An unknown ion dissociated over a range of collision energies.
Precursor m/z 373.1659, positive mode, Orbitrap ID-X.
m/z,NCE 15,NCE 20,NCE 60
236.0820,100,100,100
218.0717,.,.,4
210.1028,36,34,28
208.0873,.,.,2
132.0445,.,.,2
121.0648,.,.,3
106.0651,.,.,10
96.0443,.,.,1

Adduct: [M+H]+
Formula: C22H20N4O2
Smiles: COc1ccc(CNC(=O)Nc2ccccc2-c2cn3ccccc3n2)cc1
